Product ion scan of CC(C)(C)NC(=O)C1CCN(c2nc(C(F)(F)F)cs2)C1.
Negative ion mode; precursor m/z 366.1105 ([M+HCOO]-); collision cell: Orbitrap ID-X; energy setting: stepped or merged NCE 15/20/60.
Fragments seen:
- + (below 5%): 366.1089
- ++ (5-30%): 140.1073	320.1038 [C13H17F3N3OS-]
- +++ (above 30% of base peak): 44.9976
